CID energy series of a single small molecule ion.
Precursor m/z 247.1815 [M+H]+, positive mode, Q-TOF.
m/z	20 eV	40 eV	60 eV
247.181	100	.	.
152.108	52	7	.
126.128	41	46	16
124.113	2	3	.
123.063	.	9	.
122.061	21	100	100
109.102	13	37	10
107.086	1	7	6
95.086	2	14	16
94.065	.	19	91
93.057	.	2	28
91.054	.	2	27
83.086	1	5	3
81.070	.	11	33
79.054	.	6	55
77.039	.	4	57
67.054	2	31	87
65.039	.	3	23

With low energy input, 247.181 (C15H23N2O+) is the prominent product ion; with high energy input, 122.061 (C7H8NO+) is.
Question: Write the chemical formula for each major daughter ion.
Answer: 152.108 C9H14NO+, 126.128 C8H16N+, 122.061 C7H8NO+, 109.102 C8H13+, 95.086 C7H11+, 94.065 C6H8N+, 93.057 C6H7N+, 91.054 C7H7+
Question: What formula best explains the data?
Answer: C15H22N2O
Question: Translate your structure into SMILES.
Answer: c1(C)cc(C)c(C(=O)N2CC3CCCCC3C2)[nH]1
